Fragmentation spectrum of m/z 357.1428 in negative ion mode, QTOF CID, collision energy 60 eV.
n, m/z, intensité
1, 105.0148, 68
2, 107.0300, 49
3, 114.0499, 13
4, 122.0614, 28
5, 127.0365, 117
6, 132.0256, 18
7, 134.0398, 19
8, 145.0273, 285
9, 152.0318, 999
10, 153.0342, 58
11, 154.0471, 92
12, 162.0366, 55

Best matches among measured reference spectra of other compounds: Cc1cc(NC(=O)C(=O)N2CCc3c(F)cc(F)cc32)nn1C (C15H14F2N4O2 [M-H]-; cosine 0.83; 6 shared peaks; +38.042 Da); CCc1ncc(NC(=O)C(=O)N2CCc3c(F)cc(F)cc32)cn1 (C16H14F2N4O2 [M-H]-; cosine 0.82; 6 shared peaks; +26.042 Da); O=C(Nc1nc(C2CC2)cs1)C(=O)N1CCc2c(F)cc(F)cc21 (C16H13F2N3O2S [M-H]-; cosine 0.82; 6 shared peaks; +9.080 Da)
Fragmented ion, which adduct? [M-H]-
Candidate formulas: C17H21F3N2O3 (-1.0 ppm), C15H18F4N6 (-7.9 ppm), C26H18N2 (+8.6 ppm); 73 CHNOPSFCl formulas within 10 ppm
What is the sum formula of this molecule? C17H21F3N2O3
Fragment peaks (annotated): 154.0471 C8H6F2N-; 152.0318 C8H4F2N-; 145.0273 C7H4F3-; 127.0365 C7H5F2-; 105.0148 C7H2F-
Neutral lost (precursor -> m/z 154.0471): C9H14FNO3
Compound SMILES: COC1CCCCN(CC(=O)NCCc2ccc(F)c(F)c2F)C1=O
